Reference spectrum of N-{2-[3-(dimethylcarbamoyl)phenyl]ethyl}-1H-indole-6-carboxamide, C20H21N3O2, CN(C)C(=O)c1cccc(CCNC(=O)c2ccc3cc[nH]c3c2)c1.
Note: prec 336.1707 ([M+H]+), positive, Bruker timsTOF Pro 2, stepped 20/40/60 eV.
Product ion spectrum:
big peaks, 30-100%: m/z 144.045 [C9H6NO+]
mid-size peaks, 5-30%: m/z 116.050 [C8H6N+] 131.050 [C9H7O+] 336.172 [C20H22N3O2+] 291.114 [C18H15N2O2+] 103.055 [C8H7+]
small peaks, 0-5%: m/z 273.103 [C18H13N2O+] 274.091 219.113 [C12H15N2O2+] 89.039 [C7H5+] 176.108 [C11H14NO+] 318.162 [C20H20N3O+]
Ion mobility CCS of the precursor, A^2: 176.7
